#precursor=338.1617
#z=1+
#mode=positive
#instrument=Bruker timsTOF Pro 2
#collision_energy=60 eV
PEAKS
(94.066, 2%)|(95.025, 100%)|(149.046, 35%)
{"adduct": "[M+H]+", "formula": "C18H19N5O2", "fragments": "149.046 C6H5N4O+", "smiles": "c1ccccc1N(C(=O)Cn1ncn2nccc2c1=O)C1CCCC1", "name": "N-cyclopentyl-2-{4-oxo-4H,5H-pyrazolo[1,5-d][1,2,4]triazin-5-yl}-N-phenylacetamide"}
